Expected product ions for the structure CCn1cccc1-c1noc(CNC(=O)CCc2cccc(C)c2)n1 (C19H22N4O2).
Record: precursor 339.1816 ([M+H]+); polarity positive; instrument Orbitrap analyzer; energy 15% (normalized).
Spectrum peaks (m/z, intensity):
	119.085 | 3 = C9H11+
	136.087 | 100 = C7H10N3+
	147.080 | 48 = C10H11O+
	176.107 | 20 = C11H14NO+
	193.108 | 28 = C9H13N4O+
	204.102 | 38
	339.181 | 6 = C19H23N4O2+
